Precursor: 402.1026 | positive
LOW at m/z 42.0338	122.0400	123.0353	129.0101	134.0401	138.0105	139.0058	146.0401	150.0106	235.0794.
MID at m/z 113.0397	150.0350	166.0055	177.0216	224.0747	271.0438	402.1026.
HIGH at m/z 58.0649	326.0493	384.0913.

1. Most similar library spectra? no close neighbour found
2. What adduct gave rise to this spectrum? [M+H]+
3. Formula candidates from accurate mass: C12H23F4NO5S2 (-0.1 ppm), C13H22ClF5NO3P (+1.8 ppm), C19H20N3O3PS (-2.4 ppm), C20H17ClFN3O3 (+2.7 ppm); 88 CHNOPSFCl formulas within 5 ppm
4. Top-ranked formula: C20H17ClFN3O3
5. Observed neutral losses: H2O (water) to 384.0913
6. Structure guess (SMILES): CC(CO)NC(=O)c1cc(-c2ccc(Cl)cc2)nn(-c2cccc(F)c2)c1=O
7. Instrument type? Orbitrap ID-X, MSn scans merged into one pseudo-MS2
8. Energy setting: NCE 15/20/40/60 merged
